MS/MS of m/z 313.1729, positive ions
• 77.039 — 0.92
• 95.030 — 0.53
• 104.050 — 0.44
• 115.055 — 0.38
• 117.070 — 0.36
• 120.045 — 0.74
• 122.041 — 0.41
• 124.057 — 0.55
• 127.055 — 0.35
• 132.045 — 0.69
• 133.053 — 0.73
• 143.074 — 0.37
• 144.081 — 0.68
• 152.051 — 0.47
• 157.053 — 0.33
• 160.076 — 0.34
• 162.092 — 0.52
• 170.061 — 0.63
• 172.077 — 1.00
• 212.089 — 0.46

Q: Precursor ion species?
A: [M+H]+
Q: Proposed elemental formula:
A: C16H22F2N2O2
Q: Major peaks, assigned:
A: 152.051 C8H7FNO+, 144.081 C10H10N+, 77.039 C6H5+
Q: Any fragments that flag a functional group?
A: 77.039 = phenyl
Q: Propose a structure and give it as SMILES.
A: c1cccc(N2CCC(NC(=O)C(C)CC)C2)c1OC(F)F
Q: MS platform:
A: Bruker timsTOF Pro 2
Q: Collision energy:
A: 60 eV
Q: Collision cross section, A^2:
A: 167.2
